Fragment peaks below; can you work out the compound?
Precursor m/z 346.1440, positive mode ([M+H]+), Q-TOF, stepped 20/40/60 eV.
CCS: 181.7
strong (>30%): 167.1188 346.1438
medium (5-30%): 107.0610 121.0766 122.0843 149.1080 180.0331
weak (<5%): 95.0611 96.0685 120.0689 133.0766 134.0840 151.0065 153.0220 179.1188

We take [M+H]+, so the intact neutral weighs 346.1440 - 1.0073 = 345.1367 Da.
Elemental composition C17H20ClN5O (+3.1 ppm, RDBE 10), picked from 65 formulas within 10 ppm.
Fragment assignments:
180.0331 C8H7ClN3+, loss of C9H14N2O
179.1188 C10H15N2O+, loss of C7H6ClN3
167.1188 C9H15N2O+, loss of C8H6ClN3
153.0220 C7H6ClN2+, loss of C10H15N3O
149.1080 C9H13N2+, loss of C8H8ClN3O
122.0843 C7H10N2+, loss of C10H11ClN3O
121.0766 C7H9N2+, loss of C10H12ClN3O
107.0610 C6H7N2+, loss of C11H14ClN3O
95.0611 C5H7N2+, loss of C12H14ClN3O
Proposed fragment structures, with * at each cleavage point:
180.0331 *CNc1ncc(Cl)c(C)c1C#N
179.1188 *CC1CCCOC1c1nccn1C
167.1188 *C1CCCOC1c1nccn1C
153.0220 *c1ncc(Cl)c(C)c1C#N
The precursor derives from 5-chloro-4-methyl-2-({[(2R,3S)-2-(1-methyl-1H-imidazol-2-yl)oxan-3-yl]methyl}amino)pyridine-3-carbonitrile (C17H20ClN5O), SMILES Cc1c(Cl)cnc(NCC2CCCOC2c2nccn2C)c1C#N.
